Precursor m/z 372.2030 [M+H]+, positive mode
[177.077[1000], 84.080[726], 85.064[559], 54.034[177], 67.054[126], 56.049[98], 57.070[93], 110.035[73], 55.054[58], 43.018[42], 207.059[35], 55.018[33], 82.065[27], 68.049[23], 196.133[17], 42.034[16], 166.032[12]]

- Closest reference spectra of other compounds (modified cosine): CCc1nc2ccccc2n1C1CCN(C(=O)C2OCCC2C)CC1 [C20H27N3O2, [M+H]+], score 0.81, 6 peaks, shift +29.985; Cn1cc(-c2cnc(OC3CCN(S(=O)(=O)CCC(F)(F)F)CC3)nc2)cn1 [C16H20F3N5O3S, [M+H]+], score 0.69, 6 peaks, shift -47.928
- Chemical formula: C19H25N5O3
- Signature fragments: 57.070 = butyl cation
- Candidate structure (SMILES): O1CCCCC1C(=O)N1CCC(COc2ccc3nnc(C4CC4)n3n2)C1
- Proper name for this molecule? 3-[({3-cyclopropyl-[1,2,4]triazolo[4,3-b]pyridazin-6-yl}oxy)methyl]-1-(oxane-2-carbonyl)pyrrolidine
- MS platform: Orbitrap ID-X
- Which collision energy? NCE 60
